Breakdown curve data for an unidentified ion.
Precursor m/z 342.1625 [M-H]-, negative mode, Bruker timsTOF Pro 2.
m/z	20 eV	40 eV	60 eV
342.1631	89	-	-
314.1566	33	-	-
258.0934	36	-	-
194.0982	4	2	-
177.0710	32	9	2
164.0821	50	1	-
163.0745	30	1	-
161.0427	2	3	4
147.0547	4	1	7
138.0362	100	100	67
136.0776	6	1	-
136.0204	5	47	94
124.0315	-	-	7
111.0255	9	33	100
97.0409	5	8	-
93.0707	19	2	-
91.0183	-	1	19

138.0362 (C7H5FNO-) is most intense at low collision energy but is overtaken by 111.0255 (C6H4FO-) at high collision energy.
Which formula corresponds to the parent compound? C19H22FN3O2. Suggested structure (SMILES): C#CCCC1(CCC(=O)NC2CC(C)(C)Oc3cc(F)ccc32)N=N1.
